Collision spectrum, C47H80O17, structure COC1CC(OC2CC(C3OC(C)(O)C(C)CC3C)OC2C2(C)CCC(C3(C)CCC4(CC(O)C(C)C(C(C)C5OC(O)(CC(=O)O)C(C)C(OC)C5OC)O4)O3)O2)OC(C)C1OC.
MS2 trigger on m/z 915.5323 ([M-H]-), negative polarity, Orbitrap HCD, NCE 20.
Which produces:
84.0209:87 99.0444:113 112.0522:647 125.0599:647 127.0756:999 143.0704:98 437.2533:89 613.3591:374
